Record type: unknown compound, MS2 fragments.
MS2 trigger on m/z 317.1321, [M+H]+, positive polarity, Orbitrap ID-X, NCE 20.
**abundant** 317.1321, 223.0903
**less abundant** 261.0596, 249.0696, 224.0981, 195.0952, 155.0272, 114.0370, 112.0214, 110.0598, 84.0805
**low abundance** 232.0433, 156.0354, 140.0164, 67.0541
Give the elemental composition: C17H20N2O2S
SMILES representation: Cc1nc(COc2ccccc2)sc1C(=O)NC1CCCC1
